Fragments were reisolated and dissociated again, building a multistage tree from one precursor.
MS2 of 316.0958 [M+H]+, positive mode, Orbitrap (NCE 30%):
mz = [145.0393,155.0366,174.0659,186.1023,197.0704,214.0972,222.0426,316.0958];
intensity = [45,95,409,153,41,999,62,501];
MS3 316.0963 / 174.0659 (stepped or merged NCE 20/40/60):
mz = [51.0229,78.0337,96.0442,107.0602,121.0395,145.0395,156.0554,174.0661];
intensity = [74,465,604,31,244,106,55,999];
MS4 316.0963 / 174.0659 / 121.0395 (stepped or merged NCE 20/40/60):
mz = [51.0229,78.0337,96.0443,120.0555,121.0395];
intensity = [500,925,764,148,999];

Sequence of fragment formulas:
C15H15ClN5O+, minus C6H7ClN2 gives C9H8N3O+, minus C3H3N gives C6H5N2O+
formula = C15H14ClN5O
smiles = O=c1cc(N2CC(Cn3cc(Cl)cn3)C2)nc2ccccn12
